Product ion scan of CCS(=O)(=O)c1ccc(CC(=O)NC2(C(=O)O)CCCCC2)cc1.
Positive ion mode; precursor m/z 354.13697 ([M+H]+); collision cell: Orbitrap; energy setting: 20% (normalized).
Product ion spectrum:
Mass | RelativeIntensity
:--- | :---
98.09612 | 100
106.02846 | 6
144.10164 | 23
276.13461 | 24
308.13184 | 56
